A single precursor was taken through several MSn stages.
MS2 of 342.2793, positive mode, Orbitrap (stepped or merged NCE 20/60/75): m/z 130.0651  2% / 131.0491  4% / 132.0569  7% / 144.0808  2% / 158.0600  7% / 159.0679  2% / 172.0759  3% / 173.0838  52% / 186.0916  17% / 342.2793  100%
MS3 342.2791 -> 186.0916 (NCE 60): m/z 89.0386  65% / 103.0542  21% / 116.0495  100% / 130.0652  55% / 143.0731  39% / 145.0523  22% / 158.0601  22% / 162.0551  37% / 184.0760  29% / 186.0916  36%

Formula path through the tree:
C23H36NO+ -(C11H24)-> C12H12NO+
Adduct	[M+H]+
Formula	C23H35NO
Smiles	CCCCCCCCCCCCCc1cc(=O)c2ccccc2n1C
Name	Dihydroevocarpine
Reported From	Tetradium ruticarpum
